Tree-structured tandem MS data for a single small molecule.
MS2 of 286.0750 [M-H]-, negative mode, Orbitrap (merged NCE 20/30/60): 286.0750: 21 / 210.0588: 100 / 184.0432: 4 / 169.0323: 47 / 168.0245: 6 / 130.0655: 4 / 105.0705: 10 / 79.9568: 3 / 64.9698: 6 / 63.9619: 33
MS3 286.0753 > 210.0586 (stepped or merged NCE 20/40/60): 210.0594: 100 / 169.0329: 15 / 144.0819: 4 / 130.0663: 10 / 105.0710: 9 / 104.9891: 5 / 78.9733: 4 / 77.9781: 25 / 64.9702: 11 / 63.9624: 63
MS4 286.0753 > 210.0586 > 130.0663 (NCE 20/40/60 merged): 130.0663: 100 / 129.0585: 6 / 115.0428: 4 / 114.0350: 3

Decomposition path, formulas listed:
C12H16NO5S- -(C2H4O3)-> C10H12NO2S-
{"formula": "C12H17NO5S", "smiles": "COCC(NS(=O)(=O)c1ccc(C)cc1C)C(=O)O"}
